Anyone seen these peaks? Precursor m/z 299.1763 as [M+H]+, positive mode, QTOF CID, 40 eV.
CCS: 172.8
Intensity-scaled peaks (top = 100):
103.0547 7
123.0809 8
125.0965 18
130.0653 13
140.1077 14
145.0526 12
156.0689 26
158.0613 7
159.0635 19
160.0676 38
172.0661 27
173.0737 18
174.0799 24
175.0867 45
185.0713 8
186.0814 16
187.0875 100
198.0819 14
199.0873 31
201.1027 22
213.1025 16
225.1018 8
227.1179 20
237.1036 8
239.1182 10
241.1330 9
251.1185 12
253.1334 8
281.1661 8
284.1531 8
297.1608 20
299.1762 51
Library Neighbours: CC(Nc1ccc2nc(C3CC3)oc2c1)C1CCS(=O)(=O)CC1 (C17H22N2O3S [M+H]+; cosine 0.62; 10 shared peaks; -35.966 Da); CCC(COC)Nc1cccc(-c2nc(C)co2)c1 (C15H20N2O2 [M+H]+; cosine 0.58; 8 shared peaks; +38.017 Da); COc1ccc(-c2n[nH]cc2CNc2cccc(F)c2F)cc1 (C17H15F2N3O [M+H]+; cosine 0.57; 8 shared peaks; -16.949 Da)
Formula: C18H22N2O2
Precursor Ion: C18H23N2O2+
Fragments: 199.0873 C12H11N2O+; 187.0875 C11H11N2O+; 175.0867 C10H11N2O+; 174.0799 C10H10N2O+; 156.0689 C10H8N2+
Groups: alcohol; methoxy; benzene ring; pyridine; piperidine
Smiles: COc1cccc2c(N3CCC(C4(O)CC4)CC3)nccc12
